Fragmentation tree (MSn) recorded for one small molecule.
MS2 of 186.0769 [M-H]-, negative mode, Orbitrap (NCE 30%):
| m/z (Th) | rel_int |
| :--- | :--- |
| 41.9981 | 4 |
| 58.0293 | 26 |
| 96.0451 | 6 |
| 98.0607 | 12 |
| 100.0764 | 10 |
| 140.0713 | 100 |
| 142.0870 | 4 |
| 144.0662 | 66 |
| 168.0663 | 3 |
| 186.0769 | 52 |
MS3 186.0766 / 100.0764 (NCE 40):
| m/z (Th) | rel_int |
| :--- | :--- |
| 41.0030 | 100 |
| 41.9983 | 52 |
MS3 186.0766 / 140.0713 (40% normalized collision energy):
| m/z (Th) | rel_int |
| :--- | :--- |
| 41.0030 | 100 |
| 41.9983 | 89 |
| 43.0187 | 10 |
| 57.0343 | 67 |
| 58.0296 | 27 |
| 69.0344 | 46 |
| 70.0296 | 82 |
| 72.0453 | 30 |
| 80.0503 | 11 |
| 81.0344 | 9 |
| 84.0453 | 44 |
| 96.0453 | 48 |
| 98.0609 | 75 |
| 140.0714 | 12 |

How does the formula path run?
C8H12NO4-, minus C3H2O3 gives C5H10NO-
C8H12NO4-, minus CH2O2 gives C7H10NO2-
Formula: C8H13NO4
Smiles: CC(=O)N1CCCC(O)(C(=O)O)C1
Name: 1-acetyl-3-hydroxypiperidine-3-carboxylic acid
